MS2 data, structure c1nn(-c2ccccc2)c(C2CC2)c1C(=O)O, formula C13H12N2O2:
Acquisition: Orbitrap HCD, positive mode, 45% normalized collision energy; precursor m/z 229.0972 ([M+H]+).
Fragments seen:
abundant: m/z 143.073, 144.081, 95.049, 169.076 [C11H9N2+], 104.049, 130.065, 77.039 [C6H5+], 82.065, 157.076 [C10H9N2+], 117.057, 229.097 [C13H13N2O2+], 91.054, 183.092 [C12H11N2+]
less abundant: m/z 211.087 [C13H11N2O+], 185.107 [C12H13N2+], 158.096
